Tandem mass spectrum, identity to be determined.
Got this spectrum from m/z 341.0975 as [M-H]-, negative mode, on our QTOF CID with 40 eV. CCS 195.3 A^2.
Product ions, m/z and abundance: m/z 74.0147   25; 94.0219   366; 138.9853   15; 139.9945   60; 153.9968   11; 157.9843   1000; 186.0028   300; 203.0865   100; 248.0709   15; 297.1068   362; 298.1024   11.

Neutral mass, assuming [M-H]-: 341.0975 + 1.0073 = 342.1048 Da.
Of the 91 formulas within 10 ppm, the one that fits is C15H19FN2O4S (-0.5 ppm, RDBE 7).
Observed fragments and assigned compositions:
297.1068 C14H18FN2O2S-, loss of carbon dioxide (CO2)
203.0865 C8H15N2O2S-, loss of C7H3FO2
186.0028 C7H5FNO2S-, loss of C8H13NO2
157.9843 C6H3FO2S-, loss of C9H15N2O2
94.0219 C6H3F-, loss of C9H15N2O4S
Here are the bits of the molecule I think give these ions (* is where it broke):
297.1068 *c1ccc(S(=O)(=O)N2CCC23CCN(C)CC3)c(F)c1
203.0865 *S(=O)(=O)N1CCC12CCN(C)CC2
157.9843 *c1ccc(S(*)(=O)=O)c(F)c1
94.0219 *c1ccc(*)c(F)c1
Final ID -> CN1CCC2(CC1)CCN2S(=O)(=O)c1ccc(C(=O)O)cc1F | C15H19FN2O4S
A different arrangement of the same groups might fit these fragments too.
